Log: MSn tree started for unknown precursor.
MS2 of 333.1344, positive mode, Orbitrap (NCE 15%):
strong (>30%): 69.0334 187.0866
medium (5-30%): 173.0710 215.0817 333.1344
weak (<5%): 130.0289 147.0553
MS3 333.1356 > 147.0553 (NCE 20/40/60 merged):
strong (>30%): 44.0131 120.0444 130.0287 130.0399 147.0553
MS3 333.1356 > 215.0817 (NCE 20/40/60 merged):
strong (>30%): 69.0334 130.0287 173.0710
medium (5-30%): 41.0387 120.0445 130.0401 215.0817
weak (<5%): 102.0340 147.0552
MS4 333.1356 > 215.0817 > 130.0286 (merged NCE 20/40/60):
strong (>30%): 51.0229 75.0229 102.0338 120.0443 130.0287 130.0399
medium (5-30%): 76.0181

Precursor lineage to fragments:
C19H17N4O2+ -(C11H10N2O)-> C8H7N2O+
C19H17N4O2+ -(C7H6N2)-> C12H11N2O2+ -(C4H7NO)-> C8H4NO+
1. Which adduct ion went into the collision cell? [M+H]+
2. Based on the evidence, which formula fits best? C19H16N4O2
3. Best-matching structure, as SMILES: CC(Cc1nc(-c2ccccc2)no1)NC(=O)c1cccc(C#N)c1
